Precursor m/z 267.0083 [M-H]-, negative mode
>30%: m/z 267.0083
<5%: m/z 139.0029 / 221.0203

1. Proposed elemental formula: C11H12N2S3
2. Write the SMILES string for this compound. CSc1nc2sc3c(c2c(=S)[nH]1)CCCC3
3. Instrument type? Orbitrap ID-X
4. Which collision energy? NCE 20
